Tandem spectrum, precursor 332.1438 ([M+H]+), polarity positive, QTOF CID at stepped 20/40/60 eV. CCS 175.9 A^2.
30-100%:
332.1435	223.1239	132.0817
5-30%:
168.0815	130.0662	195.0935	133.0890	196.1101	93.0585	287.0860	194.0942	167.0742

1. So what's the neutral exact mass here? 331.1354
2. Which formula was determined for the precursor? C17H22N3O2S+
3. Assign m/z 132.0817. C9H10N+
4. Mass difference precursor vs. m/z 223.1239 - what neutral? C2H7NO2S
5. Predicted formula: C17H21N3O2S
6. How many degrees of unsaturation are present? 9
7. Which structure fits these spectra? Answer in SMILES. O=S(=O)(c1ccc2c(c1)N(Cc1ccccn1)CCC2)N(C)C
8. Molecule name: N,N-dimethyl-1-[(pyridin-2-yl)methyl]-1,2,3,4-tetrahydroquinoline-7-sulfonamide
